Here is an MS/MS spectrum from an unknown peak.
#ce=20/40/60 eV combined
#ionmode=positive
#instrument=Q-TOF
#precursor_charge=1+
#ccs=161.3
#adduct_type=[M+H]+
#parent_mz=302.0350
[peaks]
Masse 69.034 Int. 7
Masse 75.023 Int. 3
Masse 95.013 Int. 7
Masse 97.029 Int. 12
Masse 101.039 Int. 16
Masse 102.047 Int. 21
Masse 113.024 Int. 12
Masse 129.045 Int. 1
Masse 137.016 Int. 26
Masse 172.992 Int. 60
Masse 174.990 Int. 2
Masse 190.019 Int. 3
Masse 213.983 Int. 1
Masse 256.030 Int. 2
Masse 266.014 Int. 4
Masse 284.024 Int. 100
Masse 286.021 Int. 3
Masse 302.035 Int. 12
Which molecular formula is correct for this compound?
C13H13Cl2NO3
Does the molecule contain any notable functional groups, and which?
carboxylic acid, amide, benzene ring, aryl chloride
Any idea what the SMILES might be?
c1(Cl)cccc(Cl)c1CCNC(=O)C1(C(=O)O)CC1
Compound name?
1-{[2-(2,6-dichlorophenyl)ethyl]carbamoyl}cyclopropane-1-carboxylic acid
